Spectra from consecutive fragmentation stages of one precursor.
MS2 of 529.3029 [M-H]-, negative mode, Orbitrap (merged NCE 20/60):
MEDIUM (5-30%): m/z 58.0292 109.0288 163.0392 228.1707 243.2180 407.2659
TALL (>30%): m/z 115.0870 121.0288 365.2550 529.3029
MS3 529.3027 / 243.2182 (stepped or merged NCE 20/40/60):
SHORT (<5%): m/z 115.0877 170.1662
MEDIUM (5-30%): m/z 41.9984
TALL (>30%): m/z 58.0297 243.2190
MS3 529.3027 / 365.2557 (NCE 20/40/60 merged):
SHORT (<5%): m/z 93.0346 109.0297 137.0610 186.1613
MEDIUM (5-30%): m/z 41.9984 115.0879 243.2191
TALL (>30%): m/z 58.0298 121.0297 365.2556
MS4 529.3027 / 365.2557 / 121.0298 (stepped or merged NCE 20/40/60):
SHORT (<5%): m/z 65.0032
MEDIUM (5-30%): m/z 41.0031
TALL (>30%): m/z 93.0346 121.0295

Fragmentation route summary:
C28H41N4O6-, minus C16H14O5 gives C12H27N4O-
C28H41N4O6-, minus C9H8O3 gives C19H33N4O3-, minus C12H28N4O gives C7H5O2-
{"formula": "C28H42N4O6", "class": "Phenols", "smiles": "NCCCN(CCCCNCCCNC(=O)CCc1ccc(O)c(O)c1)C(=O)CCc1ccc(O)c(O)c1", "name": "Kukoamine B"}
